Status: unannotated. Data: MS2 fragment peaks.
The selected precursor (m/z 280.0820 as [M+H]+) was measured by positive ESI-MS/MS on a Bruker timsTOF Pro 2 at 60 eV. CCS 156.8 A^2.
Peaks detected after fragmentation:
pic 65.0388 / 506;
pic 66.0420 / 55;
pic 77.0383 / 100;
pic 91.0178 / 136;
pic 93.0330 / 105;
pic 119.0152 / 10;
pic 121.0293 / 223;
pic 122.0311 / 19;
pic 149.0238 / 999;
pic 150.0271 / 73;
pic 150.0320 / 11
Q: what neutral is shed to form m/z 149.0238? C5H9NO3. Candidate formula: C13H13NO6. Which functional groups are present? carboxylic acid, amide, benzene ring. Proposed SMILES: c1cc2c(c(C(=O)NC3CCOC3C(=O)O)c1)OCO2. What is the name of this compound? rac-(2R,3S)-3-(1,3-dioxaindane-4-amido)oxolane-2-carboxylic acid.
